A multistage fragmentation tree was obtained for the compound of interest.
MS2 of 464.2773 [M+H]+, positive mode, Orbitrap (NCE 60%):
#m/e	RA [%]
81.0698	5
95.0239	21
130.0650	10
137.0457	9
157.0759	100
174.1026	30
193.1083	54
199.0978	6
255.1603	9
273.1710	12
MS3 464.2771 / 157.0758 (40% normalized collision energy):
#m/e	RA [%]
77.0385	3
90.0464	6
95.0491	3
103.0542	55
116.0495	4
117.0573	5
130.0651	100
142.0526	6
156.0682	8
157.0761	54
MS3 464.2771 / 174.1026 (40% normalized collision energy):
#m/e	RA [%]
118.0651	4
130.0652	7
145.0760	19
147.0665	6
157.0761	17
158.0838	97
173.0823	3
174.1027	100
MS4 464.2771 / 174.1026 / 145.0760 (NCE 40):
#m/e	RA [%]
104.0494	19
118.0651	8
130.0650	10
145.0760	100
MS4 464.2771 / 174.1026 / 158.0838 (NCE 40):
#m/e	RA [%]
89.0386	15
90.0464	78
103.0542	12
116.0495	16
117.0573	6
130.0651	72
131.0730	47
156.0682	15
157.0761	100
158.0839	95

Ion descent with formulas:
C25H34N7O2+, minus C15H25N5O2 gives C10H9N2+
C25H34N7O2+, minus C15H22N4O2 gives C10H12N3+, minus CH3N gives C9H9N2+
C25H34N7O2+, minus C15H22N4O2 gives C10H12N3+, minus H2N gives C10H10N2+
Question: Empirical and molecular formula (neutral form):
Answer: C25H33N7O2
Question: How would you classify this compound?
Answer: Organoheterocyclic compounds > Azoles > Imidazoles
Question: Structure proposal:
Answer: CCCCNc1ncc(C(=O)NCc2ccc(-n3ccnc3)cc2)c(NC2CCC(O)CC2)n1
